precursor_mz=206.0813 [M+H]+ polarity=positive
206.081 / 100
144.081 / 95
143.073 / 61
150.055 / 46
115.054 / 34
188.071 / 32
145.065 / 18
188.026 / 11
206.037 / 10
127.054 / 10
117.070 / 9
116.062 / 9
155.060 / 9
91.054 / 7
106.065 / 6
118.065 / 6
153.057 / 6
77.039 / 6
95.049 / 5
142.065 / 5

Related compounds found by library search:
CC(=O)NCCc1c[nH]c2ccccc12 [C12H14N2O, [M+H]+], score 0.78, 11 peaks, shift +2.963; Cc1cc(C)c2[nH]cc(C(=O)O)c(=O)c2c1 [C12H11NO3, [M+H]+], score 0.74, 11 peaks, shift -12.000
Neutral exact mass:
205.0739
Formulas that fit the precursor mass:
C11H11NO3 (+0.6 ppm), C9H13F2NS (+1.7 ppm), C6H12ClN5O (+4.8 ppm), C8H12FNO4 (-4.9 ppm)
Which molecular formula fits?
C11H11NO3
Losses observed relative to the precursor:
H2O (water) to 188.071
Identify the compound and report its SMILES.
O=C1CCCc2cc(C(=O)O)ccc2N1
Instrument:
Orbitrap ID-X, MSn scans merged into one pseudo-MS2
Which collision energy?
merged NCE 20/40/45/60
